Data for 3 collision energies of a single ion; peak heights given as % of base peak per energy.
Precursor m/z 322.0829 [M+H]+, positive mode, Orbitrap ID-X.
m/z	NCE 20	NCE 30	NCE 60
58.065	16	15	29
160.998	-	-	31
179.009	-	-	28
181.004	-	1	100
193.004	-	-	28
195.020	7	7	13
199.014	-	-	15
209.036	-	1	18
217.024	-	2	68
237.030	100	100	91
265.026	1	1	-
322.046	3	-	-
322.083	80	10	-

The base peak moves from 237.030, C8H8F3N2OS+, at the lowest energy to 181.004, C5H4F3N2S+, at the highest.
1. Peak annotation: 237.030 C8H8F3N2OS+, 217.024 C8H7F2N2OS+, 209.036 C7H8F3N2S+, 199.014 C8H5F2N2S+, 195.020 C6H6F3N2S+, 193.004 C6H4F3N2S+, 181.004 C5H4F3N2S+, 160.998 C5H3F2N2S+
2. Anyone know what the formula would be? C12H14F3N3O2S
3. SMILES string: O=C(NC1CC1)C1CN(c2nc(C(F)(F)F)cs2)CCO1
